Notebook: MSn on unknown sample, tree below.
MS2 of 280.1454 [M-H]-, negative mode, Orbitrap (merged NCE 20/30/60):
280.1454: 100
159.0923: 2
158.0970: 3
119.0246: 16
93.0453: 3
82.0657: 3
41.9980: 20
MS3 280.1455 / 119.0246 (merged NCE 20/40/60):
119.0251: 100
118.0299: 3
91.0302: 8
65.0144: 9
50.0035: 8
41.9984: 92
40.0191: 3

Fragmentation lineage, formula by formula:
C17H18N3O-, minus C11H15N gives C6H3N2O-
{"formula": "C17H19N3O", "smiles": "c1(NC(=O)N2CCCCC2c2ccccc2)ccncc1"}
